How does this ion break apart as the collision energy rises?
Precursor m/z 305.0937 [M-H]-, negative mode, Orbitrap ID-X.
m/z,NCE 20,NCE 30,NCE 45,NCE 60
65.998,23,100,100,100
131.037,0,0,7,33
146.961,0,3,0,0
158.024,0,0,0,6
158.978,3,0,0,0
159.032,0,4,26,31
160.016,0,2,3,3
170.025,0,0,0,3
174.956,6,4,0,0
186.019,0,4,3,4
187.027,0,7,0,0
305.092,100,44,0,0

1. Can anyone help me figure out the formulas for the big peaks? 159.032 C9H5NO2-; 131.037 C8H5NO-
2. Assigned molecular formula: C18H14N2O3
3. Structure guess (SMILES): c1ccc2c(c1)CCN2C(=O)C(C#N)=Cc1ccc(O)c(O)c1
4. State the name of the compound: Tyrphostin AG 528
